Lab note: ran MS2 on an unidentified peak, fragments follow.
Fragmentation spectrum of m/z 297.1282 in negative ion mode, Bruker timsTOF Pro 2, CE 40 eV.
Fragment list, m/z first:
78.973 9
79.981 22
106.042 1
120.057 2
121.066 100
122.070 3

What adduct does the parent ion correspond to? [M-H]-. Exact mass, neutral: 298.1351. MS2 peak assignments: 121.066 C8H9O-; 79.981 H2NO2S-; 78.973 HNO2S-. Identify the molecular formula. C14H22N2O3S. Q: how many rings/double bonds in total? 5. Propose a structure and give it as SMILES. Cc1cc(C)cc(OCCN2CCC(S(N)(=O)=O)C2)c1.
